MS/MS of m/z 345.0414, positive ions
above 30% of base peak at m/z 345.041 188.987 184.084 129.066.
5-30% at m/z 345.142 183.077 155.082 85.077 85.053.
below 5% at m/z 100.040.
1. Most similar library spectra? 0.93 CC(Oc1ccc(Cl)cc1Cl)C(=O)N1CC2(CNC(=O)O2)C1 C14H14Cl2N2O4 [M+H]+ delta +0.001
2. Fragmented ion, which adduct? [M+H]+
3. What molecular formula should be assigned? C14H14Cl2N2O4
4. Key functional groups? amide, carbamate, benzene ring, aryl chloride
5. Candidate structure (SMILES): CC(Oc1ccc(Cl)c(Cl)c1)C(=O)N1CC2(CNC(=O)O2)C1
6. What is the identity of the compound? 2-[2-(3,4-dichlorophenoxy)propanoyl]-5-oxa-2,7-diazaspiro[3.4]octan-6-one
7. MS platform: Bruker timsTOF Pro 2
8. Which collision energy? 20 eV
